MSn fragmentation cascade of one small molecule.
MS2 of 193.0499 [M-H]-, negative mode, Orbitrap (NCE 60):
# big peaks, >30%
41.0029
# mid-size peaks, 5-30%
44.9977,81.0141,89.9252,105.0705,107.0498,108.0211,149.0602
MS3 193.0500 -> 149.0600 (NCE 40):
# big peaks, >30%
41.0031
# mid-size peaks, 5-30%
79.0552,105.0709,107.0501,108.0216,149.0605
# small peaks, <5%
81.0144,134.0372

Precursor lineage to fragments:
C10H9O4- -(CO2)-> C9H9O2-
Predicted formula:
C10H10O4
Proposed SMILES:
O=C(O)C1COc2cc(O)ccc2C1
